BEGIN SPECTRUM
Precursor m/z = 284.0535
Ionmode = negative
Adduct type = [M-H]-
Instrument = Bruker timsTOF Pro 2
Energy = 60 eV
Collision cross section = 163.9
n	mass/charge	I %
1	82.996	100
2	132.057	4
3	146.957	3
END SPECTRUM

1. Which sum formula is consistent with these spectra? C11H15N3O2S2
2. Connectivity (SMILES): N(c1cc(C(C)(C)C)n[nH]1)S(=O)(=O)c1cccs1
